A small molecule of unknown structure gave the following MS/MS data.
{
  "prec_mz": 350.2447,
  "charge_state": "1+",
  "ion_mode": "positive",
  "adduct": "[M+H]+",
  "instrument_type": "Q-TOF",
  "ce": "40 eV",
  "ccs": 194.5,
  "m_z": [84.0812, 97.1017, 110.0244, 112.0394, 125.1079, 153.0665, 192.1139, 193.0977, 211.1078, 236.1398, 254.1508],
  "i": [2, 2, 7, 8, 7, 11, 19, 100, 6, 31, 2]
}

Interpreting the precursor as [M+H]+ gives M = 350.2447 - 1.0073, i.e. 349.2374 Da.
Formula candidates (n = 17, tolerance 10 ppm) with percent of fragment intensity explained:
C12H31N9OS +0.6 ppm, 87%
C19H31N3O3 +2.5 ppm, 100%
C14H32ClN7O +5.0 ppm, 90%
best_formula=C19H31N3O3 ppm_error=+2.5 rdbe=6
Explaining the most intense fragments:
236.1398 C12H18N3O2+, loss of C7H14O
193.0977 C10H13N2O2+, loss of C9H19NO
192.1139 C10H14N3O+, loss of C9H18O2
125.1079 C7H13N2+, loss of C12H19NO3
112.0394 C5H6NO2+, loss of C14H26N2O
Q: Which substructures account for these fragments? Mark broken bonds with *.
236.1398 *CCNC(=O)c1c(C)nc(C(C)(C)C)[nH]c1=O
193.0977 *C(=O)c1c(C)nc(C(C)(C)C)[nH]c1=O
This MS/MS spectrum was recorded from Cc1nc(C(C)(C)C)[nH]c(=O)c1C(=O)NCCOC1CCCCC1C, which has the formula C19H31N3O3.
